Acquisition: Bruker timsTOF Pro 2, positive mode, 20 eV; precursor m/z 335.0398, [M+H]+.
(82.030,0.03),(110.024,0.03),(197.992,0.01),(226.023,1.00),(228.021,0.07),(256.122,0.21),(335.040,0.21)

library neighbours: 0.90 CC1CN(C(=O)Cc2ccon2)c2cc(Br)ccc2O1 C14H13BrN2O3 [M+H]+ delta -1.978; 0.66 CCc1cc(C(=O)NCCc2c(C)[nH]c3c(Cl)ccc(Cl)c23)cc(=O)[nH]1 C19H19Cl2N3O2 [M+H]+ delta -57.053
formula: C15H15BrN2O2
fragments: 256.122 C15H16N2O2+; 226.023 C10H13BrN+; 82.030 C4H4NO+
neutral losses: Br (a bromine radical) to 256.122
smiles: c1(CC(=O)N2CCCc3cc(C)cc(Br)c32)ccon1
